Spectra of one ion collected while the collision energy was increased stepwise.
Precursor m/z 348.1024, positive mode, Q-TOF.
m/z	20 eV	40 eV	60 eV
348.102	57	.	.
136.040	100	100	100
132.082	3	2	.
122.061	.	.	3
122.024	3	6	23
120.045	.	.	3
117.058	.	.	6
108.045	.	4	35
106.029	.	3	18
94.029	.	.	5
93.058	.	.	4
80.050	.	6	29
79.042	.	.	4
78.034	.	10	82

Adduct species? [M+H]+. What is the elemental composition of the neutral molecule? C16H17N3O4S. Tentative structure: COc1ncccc1C(=O)N1CC(S(=O)(=O)Nc2ccccc2)C1.
